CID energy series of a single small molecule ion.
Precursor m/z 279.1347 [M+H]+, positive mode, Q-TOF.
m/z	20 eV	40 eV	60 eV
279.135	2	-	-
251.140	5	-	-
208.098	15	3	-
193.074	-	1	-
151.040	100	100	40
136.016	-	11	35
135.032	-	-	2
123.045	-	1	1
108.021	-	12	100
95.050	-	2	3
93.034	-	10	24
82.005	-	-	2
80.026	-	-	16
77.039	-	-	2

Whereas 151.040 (C8H7O3+) is the most intense fragment under gentle conditions, 108.021 (C6H4O2+) prevails under harsh ones.
Major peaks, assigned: 208.098 C11H14NO3+; 151.040 C8H7O3+; 108.021 C6H4O2+; 93.034 C6H5O+; 80.026 C5H4O+
Elemental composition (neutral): C14H18N2O4
Identify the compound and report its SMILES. c1(O)ccc(OC)c(C(=O)N2CCCNC(=O)C2C)c1
